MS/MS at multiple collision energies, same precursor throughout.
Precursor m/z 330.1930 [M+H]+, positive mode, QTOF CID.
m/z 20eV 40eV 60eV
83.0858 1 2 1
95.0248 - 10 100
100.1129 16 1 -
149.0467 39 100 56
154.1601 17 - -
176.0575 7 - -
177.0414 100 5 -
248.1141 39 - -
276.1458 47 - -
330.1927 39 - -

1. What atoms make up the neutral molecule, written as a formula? C17H23N5O2
2. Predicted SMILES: O=C(Cn1ncn2nccc2c1=O)N(CC1CC1)C1CCCCC1
